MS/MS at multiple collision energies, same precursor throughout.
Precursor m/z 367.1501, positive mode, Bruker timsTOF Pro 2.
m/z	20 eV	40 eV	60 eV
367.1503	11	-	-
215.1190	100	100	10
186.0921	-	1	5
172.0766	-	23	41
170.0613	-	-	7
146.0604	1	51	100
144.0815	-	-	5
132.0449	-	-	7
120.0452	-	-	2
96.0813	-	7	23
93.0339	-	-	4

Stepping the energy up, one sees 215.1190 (C13H15N2O+) lose its lead to 146.0604 (C9H8NO+).
Adduct: [M+H]+
Fragments: 215.1190 C13H15N2O+; 172.0766 C11H10NO+; 146.0604 C9H8NO+; 96.0813 C6H10N+
Formula: C16H17F3N6O
Smiles: FC(F)(F)Cn1nnnc1CN1CCCC(c2nc3ccccc3o2)C1
